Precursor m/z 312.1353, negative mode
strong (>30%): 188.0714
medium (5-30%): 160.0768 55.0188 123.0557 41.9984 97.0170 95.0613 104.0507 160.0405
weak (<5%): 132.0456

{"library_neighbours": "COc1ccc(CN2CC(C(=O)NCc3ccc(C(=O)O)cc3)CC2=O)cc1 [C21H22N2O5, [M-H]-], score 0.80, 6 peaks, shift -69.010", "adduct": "[M-H]-", "formula": "C17H19N3O3", "fragments": "188.0714 C11H10NO2-; 160.0768 C10H10NO-; 160.0405 C9H6NO2-; 104.0507 C7H6N-; 97.0170 C4H3NO2-; 95.0613 C5H7N2-; 55.0188 C3H3O-; 41.9984 CNO-", "smiles": "c1ccccc1CNC(=O)CCC(=O)NN=C(C)c1ccco1", "instrument": "Orbitrap ID-X, MSn scans merged into one pseudo-MS2", "collision_energy": "merged NCE 15/20/40/60"}
